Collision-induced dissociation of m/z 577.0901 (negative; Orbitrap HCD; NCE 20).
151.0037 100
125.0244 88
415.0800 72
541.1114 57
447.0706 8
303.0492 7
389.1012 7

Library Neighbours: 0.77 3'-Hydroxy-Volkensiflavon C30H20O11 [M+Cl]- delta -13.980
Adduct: [M+Cl]-
Neutral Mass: 542.1213
Candidate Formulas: C21H33Cl2F4O3PS (+1.1 ppm), C30H22O10 (-1.1 ppm), C19H33Cl2N6O2PS2 (-2.6 ppm), C20H25F3N2O10S (+4.6 ppm); 350 CHNOPSFCl formulas within 5 ppm
Formula: C30H22O10
Fragments: 541.1114 C30H21O10-, 447.0706 C24H15O9-, 151.0037 C7H3O4-, 125.0244 C6H5O3-
Neutral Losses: ClH (hydrogen chloride) to 541.1114
Rdbe: 20
Np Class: Shikimates and Phenylpropanoids / Flavonoids / Flavanones
Smiles: O=C1CC(c2ccc(O)cc2)Oc2c1c(O)cc(O)c2C1C(=O)c2c(O)cc(O)cc2OC1c1ccc(O)cc1
Reported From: Garcinia multiflora, Garcinia kola, Garcinia dulcis and 6 more
